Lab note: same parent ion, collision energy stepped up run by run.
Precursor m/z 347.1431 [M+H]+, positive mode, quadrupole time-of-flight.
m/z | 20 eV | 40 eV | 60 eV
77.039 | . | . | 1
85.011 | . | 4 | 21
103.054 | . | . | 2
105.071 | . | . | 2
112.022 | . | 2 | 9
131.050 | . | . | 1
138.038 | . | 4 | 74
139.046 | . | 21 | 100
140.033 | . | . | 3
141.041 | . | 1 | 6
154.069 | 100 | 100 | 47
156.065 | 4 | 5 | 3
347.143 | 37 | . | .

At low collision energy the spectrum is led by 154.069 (C8H12NS+); at high energy, 139.046 (C7H9NS+) takes over.
- Peak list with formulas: 154.069 C8H12NS+, 139.046 C7H9NS+, 138.038 C7H8NS+
- Neutral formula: C18H22N2O3S
- SMILES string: CC(C)c1nc(C(C)NC(=O)CCc2ccc(C(=O)O)cc2)cs1
